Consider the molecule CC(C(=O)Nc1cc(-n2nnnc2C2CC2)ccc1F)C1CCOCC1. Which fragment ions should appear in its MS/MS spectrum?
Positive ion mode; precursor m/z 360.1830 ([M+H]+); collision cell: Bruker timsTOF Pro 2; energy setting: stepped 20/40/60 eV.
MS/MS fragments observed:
strong (>30%): 83.049 [C5H7O+] 190.078 192.094 317.166 360.184 [C18H23FN5O2+]
medium (5-30%): 95.086 [C7H11+] 97.065 [C6H9O+]
CCS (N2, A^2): 192.3
